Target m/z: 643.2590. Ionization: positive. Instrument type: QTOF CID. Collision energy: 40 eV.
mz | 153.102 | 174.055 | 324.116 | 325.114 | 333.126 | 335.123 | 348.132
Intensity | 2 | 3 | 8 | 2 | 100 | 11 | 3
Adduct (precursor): [2M+Na]+. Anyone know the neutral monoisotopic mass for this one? 310.1351. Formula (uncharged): C15H22N2O3S. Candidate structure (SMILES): CN(CC(=O)N1CCCCCc2ccccc21)S(C)(=O)=O.
